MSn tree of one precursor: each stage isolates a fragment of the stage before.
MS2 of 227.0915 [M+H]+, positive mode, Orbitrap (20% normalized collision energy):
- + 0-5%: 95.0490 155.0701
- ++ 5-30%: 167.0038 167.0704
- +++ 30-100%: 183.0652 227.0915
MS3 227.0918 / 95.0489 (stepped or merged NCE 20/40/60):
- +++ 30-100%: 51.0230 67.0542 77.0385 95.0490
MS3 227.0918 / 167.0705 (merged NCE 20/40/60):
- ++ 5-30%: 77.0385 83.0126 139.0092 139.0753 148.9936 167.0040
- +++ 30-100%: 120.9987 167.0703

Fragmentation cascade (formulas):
C11H15O5+, minus C5H8O4 gives C6H7O+
C11H15O5+, minus C2H4O2 gives C9H11O3+
{"formula": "C11H14O5", "class": "Pyranones and derivatives", "smiles": "Cc1c(O)c2c(oc1=O)C(C)(O)C(C)OC2"}
